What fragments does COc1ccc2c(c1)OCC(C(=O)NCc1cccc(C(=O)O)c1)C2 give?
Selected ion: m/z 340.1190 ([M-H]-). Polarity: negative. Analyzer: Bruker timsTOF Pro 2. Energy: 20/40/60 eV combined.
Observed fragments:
[
- 340.119:100
- 163.076:37
- 296.129:13
- 266.119:10
- 133.030:9
- 133.066:7
- 148.053:7
- 177.056:2
- 161.060:2
]
